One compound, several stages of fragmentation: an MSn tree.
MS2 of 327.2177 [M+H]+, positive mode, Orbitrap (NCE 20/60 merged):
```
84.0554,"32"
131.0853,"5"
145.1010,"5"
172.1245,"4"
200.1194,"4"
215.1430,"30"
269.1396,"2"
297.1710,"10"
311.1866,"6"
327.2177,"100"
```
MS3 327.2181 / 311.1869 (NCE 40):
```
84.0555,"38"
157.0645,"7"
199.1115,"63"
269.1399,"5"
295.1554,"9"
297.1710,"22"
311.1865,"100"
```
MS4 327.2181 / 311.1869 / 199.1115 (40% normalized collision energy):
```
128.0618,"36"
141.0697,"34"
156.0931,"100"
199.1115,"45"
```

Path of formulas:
C19H27N4O+, minus CH4 gives C18H23N4O+, minus C4H8N4 gives C14H15O+
formula: C19H26N4O
smiles: Cn1nncc1CNC(=O)c1ccc2c(c1)C(C)(C)CCC2(C)C
